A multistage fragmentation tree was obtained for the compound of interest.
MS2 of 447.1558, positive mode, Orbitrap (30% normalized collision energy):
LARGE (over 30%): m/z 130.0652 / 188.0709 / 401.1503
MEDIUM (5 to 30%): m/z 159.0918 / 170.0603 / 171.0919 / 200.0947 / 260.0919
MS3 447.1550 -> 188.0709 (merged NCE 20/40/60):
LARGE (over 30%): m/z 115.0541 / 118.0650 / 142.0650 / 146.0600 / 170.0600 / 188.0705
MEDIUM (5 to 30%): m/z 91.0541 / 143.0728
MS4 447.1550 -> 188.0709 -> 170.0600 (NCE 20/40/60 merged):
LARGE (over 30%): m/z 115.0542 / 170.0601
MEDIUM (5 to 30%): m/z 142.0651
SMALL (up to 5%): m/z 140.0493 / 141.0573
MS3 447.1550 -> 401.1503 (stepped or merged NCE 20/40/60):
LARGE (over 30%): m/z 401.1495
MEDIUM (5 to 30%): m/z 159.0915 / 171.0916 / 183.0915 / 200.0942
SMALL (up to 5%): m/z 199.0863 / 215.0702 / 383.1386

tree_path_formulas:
C25H23N2O6+ -(C14H13NO4)-> C11H10NO2+ -(H2O)-> C11H8NO+
C25H23N2O6+ -(CH2O2)-> C24H21N2O4+
ADDUCT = [M+H]+
FORMULA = C25H22N2O6
CLASS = Organic acids and derivatives > Carboxylic acids and derivatives > Amino acids, peptides, and analogues
SMILES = O=C(COc1ccc2c3c(c(=O)oc2c1)CCC3)NC(Cc1c[nH]c2ccccc12)C(=O)O
